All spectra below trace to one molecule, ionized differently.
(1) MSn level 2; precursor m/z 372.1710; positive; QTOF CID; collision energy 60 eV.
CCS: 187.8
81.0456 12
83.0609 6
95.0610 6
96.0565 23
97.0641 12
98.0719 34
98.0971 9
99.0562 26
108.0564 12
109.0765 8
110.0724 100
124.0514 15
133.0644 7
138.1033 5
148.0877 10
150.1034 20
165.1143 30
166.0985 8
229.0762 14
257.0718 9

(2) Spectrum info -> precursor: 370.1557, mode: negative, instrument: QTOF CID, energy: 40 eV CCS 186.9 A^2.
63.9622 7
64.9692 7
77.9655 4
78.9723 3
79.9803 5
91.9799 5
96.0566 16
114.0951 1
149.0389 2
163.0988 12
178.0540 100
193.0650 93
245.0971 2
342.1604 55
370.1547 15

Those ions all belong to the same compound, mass 371.1637 from 372.1710 as [M+H]+; 371.1630 from 370.1557 as [M-H]-.
- Proposed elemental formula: C15H25N5O4S
- Identify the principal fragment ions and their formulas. from the [M+H]+ precursor, 165.1143 C8H13N4+, 150.1034 C8H12N3+, 110.0724 C5H8N3+, 98.0719 C4H8N3+, 96.0565 C4H6N3+
- SMILES: CC1CN(S(=O)(=O)NC2CCCN(c3ccnn3C)C2=O)CC(C)O1
